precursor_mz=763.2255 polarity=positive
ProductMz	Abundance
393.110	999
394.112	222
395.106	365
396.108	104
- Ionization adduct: [2M+Na]+
- Composition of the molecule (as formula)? C19H19ClN4O2
- Which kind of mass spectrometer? Bruker timsTOF Pro 2
- CE: stepped 20/40/60 eV
- CCS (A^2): 254.8
